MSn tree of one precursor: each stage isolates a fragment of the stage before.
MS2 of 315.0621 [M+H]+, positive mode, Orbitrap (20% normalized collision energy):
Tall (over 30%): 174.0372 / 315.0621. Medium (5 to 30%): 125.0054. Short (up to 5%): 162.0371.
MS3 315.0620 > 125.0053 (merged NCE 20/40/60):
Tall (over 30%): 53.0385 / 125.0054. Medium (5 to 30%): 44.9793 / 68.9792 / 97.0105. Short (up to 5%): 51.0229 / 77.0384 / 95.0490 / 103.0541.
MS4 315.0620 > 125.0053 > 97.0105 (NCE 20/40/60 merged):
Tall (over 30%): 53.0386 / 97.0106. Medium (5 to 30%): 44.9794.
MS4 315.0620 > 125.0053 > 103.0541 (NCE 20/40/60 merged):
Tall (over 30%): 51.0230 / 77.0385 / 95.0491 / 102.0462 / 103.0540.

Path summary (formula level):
C16H15N2OS2+ -(C10H10N2S)-> C6H5OS+ -(CO)-> C5H5S+
MolecularFormula: C16H14N2OS2
Candidate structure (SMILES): Cc1csc(C(=O)NCc2cccnc2-c2cccs2)c1
